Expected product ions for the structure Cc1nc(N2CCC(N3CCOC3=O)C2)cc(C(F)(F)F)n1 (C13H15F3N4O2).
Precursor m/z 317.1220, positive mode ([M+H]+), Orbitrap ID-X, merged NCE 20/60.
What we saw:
161.032 / 0.033 "C6H4F3N2+"; 169.057 / 0.042 "C8H7F2N2+"; 189.063 / 0.046 "C8H8F3N2+"; 190.059 / 0.053 "C7H7F3N3+"; 213.063 / 0.027 "C10H8F3N2+"; 230.090 / 0.570 "C10H11F3N3+"; 317.122 / 1.000 "C13H16F3N4O2+"
